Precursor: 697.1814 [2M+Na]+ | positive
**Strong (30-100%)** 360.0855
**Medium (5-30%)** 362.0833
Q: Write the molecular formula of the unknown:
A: C14H18F3NO3S
Q: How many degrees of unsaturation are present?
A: 5
Q: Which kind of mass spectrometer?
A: Bruker timsTOF Pro 2
Q: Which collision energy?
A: 40 eV
Q: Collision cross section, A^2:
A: 253.4
